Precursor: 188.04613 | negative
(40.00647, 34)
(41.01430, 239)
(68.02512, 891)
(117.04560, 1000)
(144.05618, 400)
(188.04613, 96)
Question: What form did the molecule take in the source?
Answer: [M-H]-
Question: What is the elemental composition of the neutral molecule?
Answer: C9H7N3O2
Question: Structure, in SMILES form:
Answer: O=C(O)c1cccc(-n2cncn2)c1
Question: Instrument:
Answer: Orbitrap ID-X, MSn scans merged into one pseudo-MS2
Question: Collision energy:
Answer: merged NCE 20/30/40/60
